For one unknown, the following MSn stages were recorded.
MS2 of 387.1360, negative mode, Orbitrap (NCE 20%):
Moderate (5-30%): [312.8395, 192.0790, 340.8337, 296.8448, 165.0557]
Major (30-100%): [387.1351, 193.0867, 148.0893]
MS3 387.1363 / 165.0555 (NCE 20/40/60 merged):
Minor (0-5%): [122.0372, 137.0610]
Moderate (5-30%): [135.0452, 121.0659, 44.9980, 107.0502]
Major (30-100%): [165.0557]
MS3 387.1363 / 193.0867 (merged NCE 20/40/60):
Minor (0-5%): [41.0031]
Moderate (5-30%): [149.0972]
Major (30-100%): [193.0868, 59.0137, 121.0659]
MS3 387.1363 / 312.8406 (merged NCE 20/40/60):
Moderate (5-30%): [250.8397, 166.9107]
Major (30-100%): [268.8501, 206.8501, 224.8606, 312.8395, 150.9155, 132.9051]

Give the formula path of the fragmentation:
C22H24ClO4-, minus C11H11ClO gives C11H13O3-
Ionization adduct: [M-H]-
Provide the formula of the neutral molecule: C22H25ClO4
What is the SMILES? Cc1c(CCC(=O)O)ccc(OCc2cc(Cl)cc3c2OC(C)(C)C3)c1C
